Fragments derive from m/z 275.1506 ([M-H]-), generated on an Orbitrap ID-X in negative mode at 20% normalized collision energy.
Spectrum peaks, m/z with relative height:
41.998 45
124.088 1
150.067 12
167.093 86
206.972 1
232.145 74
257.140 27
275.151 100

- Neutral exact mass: 276.1586
- Major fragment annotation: 257.140 C14H17N4O-, 232.145 C13H18N3O-, 167.093 C7H11N4O-, 150.067 C7H8N3O-, 41.998 CNO-
- Which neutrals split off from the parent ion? H2O (water) to 257.140; CHNO (isocyanic acid) to 232.145
- Molecular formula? C14H20N4O2
- Proposed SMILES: CC#CCCCC(=O)Nc1c(C(N)=O)n[nH]c1C(C)C
